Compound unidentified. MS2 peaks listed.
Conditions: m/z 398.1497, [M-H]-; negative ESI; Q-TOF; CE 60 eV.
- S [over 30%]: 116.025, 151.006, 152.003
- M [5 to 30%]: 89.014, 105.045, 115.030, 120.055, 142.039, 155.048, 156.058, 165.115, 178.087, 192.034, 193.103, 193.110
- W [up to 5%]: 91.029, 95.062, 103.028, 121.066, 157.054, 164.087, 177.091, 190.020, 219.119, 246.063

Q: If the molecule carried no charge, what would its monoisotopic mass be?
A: 399.1574
Q: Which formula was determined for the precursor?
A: C19H21ClN7O-
Q: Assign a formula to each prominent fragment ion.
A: 193.110 C9H13N4O-; 192.034 C9H7ClN3-; 165.115 C8H13N4-; 152.003 C6H3ClN3-; 151.006 C7H4ClN2-; 120.055 C6H6N3-; 116.025 C6H2N3-; 89.014 C5HN2-
Q: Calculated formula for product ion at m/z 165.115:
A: C8H13N4-
Q: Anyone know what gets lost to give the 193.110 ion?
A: C10H8ClN3
Q: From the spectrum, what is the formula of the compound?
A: C19H22ClN7O
Q: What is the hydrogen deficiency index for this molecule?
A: 12
Q: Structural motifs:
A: amide, aniline nitrogen, nitrile, pyridine, pyrrolidine, pyrimidine, aryl chloride
Q: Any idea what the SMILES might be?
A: Cc1nc(C(=O)N(C)C)nc(N2CCC(Nc3ncc(C#N)cc3Cl)C2)c1C
